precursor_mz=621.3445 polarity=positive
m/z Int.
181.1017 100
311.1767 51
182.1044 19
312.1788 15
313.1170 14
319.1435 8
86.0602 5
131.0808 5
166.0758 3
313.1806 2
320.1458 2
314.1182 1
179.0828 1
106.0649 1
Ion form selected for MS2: [2M+H]+. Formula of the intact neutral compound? C19H22N2O2. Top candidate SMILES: CC(NC(=O)C1COCCN1)c1ccc(-c2ccccc2)cc1. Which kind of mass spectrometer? Bruker timsTOF Pro 2. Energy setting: 20/40/60 eV combined. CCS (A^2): 248.8.
